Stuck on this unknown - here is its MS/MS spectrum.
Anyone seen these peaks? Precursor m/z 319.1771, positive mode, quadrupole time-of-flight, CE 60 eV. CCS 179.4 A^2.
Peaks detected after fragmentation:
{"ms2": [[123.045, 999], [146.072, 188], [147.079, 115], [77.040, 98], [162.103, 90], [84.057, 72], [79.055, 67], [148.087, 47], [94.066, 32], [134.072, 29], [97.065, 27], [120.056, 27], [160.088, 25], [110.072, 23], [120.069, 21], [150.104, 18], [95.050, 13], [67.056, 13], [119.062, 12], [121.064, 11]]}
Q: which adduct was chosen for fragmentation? [M+H]+. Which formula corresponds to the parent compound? C16H22N4O3. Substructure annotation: amide; alcohol; furan. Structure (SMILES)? Cc1cc(C(=O)NCC2CC(c3nncn3C)CC2O)oc1C.
